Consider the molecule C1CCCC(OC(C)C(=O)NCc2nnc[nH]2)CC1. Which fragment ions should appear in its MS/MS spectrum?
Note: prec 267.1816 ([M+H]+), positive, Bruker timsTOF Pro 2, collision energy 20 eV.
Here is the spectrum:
mass         rel. int.    Annotation
171.088      999          C6H11N4O2+
99.067       753          C3H7N4+
109.052      98           C4H5N4+
82.041       55           C3H4N3+
97.102       54           C7H13+
153.078      31           C6H9N4O+
Ion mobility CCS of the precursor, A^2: 169.3
